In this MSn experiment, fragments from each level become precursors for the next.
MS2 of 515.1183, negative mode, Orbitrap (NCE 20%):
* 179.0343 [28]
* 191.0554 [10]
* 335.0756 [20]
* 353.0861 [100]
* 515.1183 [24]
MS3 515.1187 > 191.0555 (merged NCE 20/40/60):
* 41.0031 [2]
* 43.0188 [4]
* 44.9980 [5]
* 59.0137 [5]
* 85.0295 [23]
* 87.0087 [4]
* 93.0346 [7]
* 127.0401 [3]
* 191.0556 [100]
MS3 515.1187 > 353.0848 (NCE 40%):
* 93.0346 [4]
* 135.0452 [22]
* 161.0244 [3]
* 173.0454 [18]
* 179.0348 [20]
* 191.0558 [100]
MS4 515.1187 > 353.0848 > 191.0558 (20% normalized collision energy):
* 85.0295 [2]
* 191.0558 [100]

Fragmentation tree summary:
C25H23O12- -(C18H12O6)-> C7H11O6-
Question: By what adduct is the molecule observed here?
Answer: [M-H]-
Question: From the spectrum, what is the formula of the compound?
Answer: C25H24O12
Question: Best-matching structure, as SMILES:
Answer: O=C(C=Cc1ccc(O)c(O)c1)OC1CC(OC(=O)C=Cc2ccc(O)c(O)c2)(C(=O)O)CC(O)C1O
Question: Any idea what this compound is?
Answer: Cynarin
Question: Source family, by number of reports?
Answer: Asteraceae
